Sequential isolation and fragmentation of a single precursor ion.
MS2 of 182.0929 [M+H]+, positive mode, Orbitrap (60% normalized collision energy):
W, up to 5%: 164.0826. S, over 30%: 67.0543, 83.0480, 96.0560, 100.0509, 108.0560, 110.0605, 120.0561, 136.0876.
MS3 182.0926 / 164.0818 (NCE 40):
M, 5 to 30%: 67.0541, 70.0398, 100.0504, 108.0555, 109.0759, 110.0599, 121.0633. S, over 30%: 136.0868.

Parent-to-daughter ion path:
C8H12N3O2+, minus H2O gives C8H10N3O+
1. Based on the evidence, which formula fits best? C8H11N3O2
2. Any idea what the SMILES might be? O=C(O)C1CCc2nncn2CC1
